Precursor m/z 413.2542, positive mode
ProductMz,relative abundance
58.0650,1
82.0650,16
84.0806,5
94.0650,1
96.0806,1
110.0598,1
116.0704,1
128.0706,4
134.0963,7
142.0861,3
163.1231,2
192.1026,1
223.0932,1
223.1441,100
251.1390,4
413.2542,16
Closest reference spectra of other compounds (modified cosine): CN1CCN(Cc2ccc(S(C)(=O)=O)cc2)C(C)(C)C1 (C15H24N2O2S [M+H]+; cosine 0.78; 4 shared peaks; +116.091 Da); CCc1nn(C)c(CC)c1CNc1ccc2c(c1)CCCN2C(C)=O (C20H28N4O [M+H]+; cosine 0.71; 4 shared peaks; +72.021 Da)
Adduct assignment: [M+H]+
Enter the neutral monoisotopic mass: 412.2474
Molecular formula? C23H32N4O3
Give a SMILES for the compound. CN1CC2(CC3CCC(C2)N3CC(=O)N2CCN(c3ccccc3)CC2)OCC1=O
MS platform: Orbitrap ID-X
CE: NCE 45
